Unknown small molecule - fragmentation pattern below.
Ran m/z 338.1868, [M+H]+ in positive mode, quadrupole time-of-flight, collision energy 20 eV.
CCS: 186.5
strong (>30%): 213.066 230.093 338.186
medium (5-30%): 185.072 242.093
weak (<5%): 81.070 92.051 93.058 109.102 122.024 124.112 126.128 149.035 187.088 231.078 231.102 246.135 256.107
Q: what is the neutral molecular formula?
C20H23N3O2
SMILES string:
O=C(NC1CC12CCCCC2)c1ncccc1OCc1ccncc1
